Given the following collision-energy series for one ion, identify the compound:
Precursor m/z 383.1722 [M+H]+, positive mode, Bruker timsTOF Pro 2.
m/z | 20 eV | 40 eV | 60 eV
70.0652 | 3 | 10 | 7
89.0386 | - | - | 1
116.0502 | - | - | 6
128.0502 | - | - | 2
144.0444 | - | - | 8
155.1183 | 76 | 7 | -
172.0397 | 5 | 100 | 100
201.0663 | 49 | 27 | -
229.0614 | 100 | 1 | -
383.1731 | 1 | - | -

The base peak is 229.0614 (C12H9N2O3+) when the collision energy is low and 172.0397 (C10H6NO2+) when it is high.
Exercise: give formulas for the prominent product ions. 229.0614 C12H9N2O3+; 201.0663 C11H9N2O2+; 172.0397 C10H6NO2+; 155.1183 C8H15N2O+. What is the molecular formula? C20H22N4O4. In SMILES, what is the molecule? O=C(NCC(=O)N1CCCC1C(=O)NC1CC1)c1cnc2ccccc2c1O.
